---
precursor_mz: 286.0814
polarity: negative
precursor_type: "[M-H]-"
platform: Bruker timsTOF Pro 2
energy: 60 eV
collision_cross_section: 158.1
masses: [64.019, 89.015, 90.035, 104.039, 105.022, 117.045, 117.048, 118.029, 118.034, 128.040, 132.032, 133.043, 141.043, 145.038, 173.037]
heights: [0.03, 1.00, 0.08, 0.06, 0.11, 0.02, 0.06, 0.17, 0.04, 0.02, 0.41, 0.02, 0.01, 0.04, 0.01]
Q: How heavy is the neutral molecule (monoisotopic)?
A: 287.0882
Q: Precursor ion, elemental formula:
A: C12H11F3N3O2-
Q: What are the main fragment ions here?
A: 132.032 C7H4N2O-; 118.029 C7H4NO-; 105.022 C6H3NO-; 90.035 C6H4N-; 64.019 C4H2N-
Q: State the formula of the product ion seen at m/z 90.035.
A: C6H4N-
Q: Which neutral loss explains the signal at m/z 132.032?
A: C5H7F3NO
Q: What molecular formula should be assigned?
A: C12H12F3N3O2
Q: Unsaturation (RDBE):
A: 7
Q: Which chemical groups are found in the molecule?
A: amide, nitrile, pyridine, trifluoromethyl
Q: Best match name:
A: 2-(3-cyano-4-methyl-2-oxo-1,2-dihydropyridin-1-yl)-N-methyl-N-(2,2,2-trifluoroethyl)acetamide
Q: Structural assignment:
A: Cc1ccn(CC(=O)N(C)CC(F)(F)F)c(=O)c1C#N
